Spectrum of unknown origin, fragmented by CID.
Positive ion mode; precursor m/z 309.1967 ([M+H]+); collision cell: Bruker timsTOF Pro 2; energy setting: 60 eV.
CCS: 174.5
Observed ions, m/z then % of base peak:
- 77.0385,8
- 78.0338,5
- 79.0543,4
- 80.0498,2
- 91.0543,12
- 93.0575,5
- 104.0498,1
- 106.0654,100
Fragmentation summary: 106.0654 C7H8N+; 93.0575 C6H7N+; 91.0543 C7H7+; 79.0543 C6H7+; 78.0338 C5H4N+; 77.0385 C6H5+. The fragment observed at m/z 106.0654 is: C7H8N+. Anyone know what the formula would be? C20H24N2O. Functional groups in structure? amide; benzene ring; pyridine. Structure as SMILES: O=C(CCc1ccncc1)NC1CCCC1Cc1ccccc1.
